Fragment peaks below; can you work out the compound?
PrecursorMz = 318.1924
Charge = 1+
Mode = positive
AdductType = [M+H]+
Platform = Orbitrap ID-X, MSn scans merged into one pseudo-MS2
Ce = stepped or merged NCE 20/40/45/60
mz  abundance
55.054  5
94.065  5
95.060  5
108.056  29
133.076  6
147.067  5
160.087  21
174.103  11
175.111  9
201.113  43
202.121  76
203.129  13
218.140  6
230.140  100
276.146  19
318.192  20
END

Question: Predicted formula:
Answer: C16H23N5O2
Question: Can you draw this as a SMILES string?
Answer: n12c(nc(-c3cnn(C)c3)c1NC(=O)COC(C)C)CCCC2
